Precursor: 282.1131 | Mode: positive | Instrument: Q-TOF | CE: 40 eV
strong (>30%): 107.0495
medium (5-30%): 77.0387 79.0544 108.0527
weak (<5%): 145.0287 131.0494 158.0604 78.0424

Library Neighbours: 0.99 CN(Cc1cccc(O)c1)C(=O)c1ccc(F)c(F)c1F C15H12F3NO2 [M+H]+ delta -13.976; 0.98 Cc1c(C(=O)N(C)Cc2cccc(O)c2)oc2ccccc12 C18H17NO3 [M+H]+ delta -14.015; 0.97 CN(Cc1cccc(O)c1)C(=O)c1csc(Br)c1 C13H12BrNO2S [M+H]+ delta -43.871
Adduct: [M+H]+
Neutral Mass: 281.1052
Formula: C17H15NO3
Smiles: CN(Cc1cccc(O)c1)C(=O)c1cc2ccccc2o1
